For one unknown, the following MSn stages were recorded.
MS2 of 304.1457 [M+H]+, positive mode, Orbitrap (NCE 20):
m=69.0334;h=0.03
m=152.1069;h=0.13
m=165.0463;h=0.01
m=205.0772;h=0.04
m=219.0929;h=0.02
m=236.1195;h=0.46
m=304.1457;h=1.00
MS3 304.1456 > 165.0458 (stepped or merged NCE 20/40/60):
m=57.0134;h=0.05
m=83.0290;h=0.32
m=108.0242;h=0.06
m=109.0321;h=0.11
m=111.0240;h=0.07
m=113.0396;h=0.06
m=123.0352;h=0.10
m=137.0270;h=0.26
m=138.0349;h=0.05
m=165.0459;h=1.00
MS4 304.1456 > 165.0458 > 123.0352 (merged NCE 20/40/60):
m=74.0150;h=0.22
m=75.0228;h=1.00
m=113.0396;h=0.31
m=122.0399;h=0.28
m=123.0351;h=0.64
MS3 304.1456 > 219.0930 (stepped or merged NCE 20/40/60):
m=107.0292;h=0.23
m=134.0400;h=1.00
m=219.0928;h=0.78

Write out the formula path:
C16H19FN3O2+ -(C8H13NO)-> C8H6FN2O+ -(C2H2O)-> C6H4FN2+
C16H19FN3O2+ -(C4H7NO)-> C12H12FN2O+
formula: C16H18FN3O2
smiles: CN(CC1CN(c2nc3ccc(F)cc3o2)C1)C(=O)C1CC1
